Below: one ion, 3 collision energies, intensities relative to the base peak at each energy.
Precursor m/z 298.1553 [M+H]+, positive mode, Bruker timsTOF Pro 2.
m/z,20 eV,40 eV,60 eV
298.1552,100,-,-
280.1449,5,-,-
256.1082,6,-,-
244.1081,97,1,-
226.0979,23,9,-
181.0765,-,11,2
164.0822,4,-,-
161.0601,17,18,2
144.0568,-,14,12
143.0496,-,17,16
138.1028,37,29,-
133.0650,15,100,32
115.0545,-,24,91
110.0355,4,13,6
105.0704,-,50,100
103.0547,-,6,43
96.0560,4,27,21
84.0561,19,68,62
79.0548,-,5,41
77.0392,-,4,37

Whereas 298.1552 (C17H20N3O2+) is the most intense fragment under gentle conditions, 105.0704 (C8H9+) prevails under harsh ones.
fragments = 244.1081 C13H14N3O2+; 226.0979 C13H12N3O+; 161.0601 C10H9O2+; 144.0568 C8H6N3+; 143.0496 C10H7O+; 138.1028 C7H12N3+; 133.0650 C9H9O+; 115.0545 C9H7+
formula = C17H19N3O2
smiles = C1C(C(=O)Nc2ccnn2C2CCC2)C1c1cccc(O)c1
